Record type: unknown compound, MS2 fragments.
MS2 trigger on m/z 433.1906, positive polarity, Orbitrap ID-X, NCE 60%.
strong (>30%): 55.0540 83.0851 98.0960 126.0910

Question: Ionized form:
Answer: [M+H]+
Question: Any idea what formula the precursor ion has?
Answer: C21H29N4O4S+
Question: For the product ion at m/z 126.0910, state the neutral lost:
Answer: C14H17N3O3S
Question: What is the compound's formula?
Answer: C21H28N4O4S
Question: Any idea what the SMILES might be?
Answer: CC1CCN(S(=O)(=O)c2ccc(-c3nnc(C(=O)N4CCCCCC4)o3)cc2)CC1
Question: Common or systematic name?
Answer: 1-(5-{4-[(4-METHYLPIPERIDIN-1-YL)SULFONYL]PHENYL}-1,3,4-OXADIAZOLE-2-CARBONYL)AZEPANE
